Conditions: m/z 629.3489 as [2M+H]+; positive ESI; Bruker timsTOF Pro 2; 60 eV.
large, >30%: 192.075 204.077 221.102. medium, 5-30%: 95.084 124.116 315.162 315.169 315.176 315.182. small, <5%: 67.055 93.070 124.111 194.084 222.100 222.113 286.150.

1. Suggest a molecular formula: C15H21F3N4
2. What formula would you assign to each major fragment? 315.182 C15H22F3N4+, 286.150 C14H19F3N3+, 221.102 C8H12F3N4+, 192.075 C7H9F3N3+, 95.084 C7H11+
3. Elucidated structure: FC(F)(F)C1CCc2nnc(CNC3CCCC34CC4)n2C1
